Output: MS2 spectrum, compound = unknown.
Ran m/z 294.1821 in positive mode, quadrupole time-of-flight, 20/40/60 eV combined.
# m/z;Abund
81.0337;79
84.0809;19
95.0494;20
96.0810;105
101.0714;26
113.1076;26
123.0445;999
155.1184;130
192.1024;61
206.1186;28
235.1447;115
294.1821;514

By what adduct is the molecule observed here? [M+H]+. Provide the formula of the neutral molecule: C15H23N3O3. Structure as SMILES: CNC(=O)CN1CCC(NC(=O)c2cc(C)oc2C)CC1. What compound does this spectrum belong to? 2,5-dimethyl-N-{1-[(methylcarbamoyl)methyl]piperidin-4-yl}furan-3-carboxamide.
